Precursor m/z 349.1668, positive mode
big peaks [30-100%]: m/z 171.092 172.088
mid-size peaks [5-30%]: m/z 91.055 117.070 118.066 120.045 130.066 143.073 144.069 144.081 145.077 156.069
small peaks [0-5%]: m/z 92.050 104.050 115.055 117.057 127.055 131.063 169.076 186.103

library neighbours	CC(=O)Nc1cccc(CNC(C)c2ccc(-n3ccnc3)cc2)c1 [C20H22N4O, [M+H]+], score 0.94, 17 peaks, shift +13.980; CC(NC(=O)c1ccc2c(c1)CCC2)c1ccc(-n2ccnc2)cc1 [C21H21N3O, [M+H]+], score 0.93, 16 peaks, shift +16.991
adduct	[M+H]+
neutral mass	348.1586
formula	C20H20N4O2
fragments	172.088 C10H10N3+; 171.092 C11H11N2+; 145.077 C9H9N2+; 120.045 C7H6NO+; 118.066 C8H8N+
diagnostic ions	91.055 = benzyl/tropylium
groups	amide, benzene ring, imidazole
smiles	CC(=O)Nc1ccc(C(=O)NC(C)c2ccc(-n3ccnc3)cc2)cc1
instrument	Bruker timsTOF Pro 2
collision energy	60 eV
ccs	186.8
